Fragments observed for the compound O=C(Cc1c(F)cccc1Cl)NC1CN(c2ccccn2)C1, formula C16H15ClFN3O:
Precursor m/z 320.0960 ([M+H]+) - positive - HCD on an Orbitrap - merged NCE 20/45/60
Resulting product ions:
56.049 3 <C3H6N+>
78.034 4 <C5H4N+>
95.060 5 <C5H7N2+>
96.044 14 <C5H6NO+>
106.065 2 <C7H8N+>
107.060 27 <C6H7N2+>
116.050 3 <C8H6N+>
118.053 2 <C7H6N2+>
132.068 4 <C8H8N2+>
133.076 79 <C8H9N2+>
134.060 4 <C8H8NO+>
143.006 17 <C7H5ClF+>
150.102 5 <C8H12N3+>
151.087 3
302.086 3 <C16H14ClFN3+>
320.096 100 <C16H16ClFN3O+>
